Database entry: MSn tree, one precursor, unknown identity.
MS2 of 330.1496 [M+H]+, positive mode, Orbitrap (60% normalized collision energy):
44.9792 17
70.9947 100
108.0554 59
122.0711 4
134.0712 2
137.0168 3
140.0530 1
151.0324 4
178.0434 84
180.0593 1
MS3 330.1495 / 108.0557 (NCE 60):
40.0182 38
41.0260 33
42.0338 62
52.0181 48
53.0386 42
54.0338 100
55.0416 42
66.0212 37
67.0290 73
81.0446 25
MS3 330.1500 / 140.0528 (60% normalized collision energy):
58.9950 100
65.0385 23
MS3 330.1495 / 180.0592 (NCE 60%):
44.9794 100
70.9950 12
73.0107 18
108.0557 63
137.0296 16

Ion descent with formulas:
C15H20N7S+, minus C10H14N4S gives C5H6N3+
C15H20N7S+, minus C7H10N4 gives C8H10N3S+
Formula	C15H19N7S
Smiles	n1cnc(C2CCN(Cc3csc(-c4ccn(C)n4)n3)CC2)[nH]1
Name	1-{[2-(1-methyl-1H-pyrazol-3-yl)-1,3-thiazol-4-yl]methyl}-4-(4H-1,2,4-triazol-3-yl)piperidine
